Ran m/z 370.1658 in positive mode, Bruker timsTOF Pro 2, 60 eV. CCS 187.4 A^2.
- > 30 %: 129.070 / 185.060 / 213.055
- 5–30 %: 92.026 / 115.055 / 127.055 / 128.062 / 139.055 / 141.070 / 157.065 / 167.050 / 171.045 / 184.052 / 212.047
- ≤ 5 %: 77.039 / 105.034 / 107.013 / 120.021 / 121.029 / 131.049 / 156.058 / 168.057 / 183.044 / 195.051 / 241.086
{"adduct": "[M+H]+", "fragments": "213.055 C13H9O3+, 185.060 C12H9O2+, 184.052 C12H8O2+, 171.045 C11H7O2+, 157.065 C11H9O+, 141.070 C11H9+, 139.055 C11H7+, 92.026 C6H4O+", "formula": "C21H23NO5", "rdbe": "11", "groups": "carboxylic acid; amide; benzene ring; piperidine", "smiles": "c1(C(=O)N2CCC(C(=O)O)CC2)ccccc1Oc1ccccc1OCC"}
